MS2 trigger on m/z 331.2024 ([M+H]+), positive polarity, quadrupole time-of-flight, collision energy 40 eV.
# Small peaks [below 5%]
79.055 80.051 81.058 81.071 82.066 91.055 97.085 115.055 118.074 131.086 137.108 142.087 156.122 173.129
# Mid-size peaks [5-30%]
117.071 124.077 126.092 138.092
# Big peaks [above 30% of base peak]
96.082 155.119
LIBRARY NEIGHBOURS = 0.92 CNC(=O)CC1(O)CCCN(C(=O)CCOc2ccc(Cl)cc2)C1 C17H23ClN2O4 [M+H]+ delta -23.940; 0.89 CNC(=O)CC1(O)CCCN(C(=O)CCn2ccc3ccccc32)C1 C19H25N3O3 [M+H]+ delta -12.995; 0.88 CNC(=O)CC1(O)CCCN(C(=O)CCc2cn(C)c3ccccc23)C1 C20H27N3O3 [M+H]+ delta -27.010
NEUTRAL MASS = 330.1943
FORMULA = C19H26N2O3
FRAGMENTS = 155.119 C8H15N2O+, 117.071 C9H9+, 96.082 C6H10N+
DIAGNOSTIC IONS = 91.055 = benzyl/tropylium
SMILES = CNC(=O)CC1(O)CCCN(C(=O)CCC=Cc2ccccc2)C1
